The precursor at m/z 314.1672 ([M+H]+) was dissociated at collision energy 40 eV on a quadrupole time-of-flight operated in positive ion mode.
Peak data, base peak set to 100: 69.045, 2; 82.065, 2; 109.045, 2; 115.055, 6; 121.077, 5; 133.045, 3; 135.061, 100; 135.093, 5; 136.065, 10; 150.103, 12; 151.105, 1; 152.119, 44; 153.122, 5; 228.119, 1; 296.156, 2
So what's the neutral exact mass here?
313.1590
Which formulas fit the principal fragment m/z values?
150.103 C8H12N3+; 135.061 C9H8F+; 121.077 C7H9N2+; 115.055 C9H7+
Formula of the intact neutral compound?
C18H20FN3O
What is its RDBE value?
10
Best-matching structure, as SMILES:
c1c[nH]c(C2CCN(C(=O)C3CCc4cc(F)ccc43)CC2)n1
